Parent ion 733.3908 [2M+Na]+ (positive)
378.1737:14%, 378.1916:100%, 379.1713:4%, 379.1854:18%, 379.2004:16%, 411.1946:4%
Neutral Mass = 355.2008
Formula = C19H25N5O2
Instrument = Bruker timsTOF Pro 2
Collision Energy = 40 eV
